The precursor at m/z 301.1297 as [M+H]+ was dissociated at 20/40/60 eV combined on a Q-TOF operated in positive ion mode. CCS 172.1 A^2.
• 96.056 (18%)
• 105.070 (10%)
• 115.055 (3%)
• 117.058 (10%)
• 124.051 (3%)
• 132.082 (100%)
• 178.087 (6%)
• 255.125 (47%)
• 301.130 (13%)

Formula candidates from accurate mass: C14H24Cl2F2 (+0.4 ppm), C15H16N4O3 (+0.6 ppm), C12H23ClF2N2S (-4.8 ppm), C11H22ClFN2O4 (-9.3 ppm); 37 CHNOPSFCl formulas within 10 ppm
Q: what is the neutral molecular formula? C15H16N4O3
RDB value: 10
Which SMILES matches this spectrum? c1(CC(=O)N2CCc3ccccc3C2C(=O)O)nc(C)n[nH]1
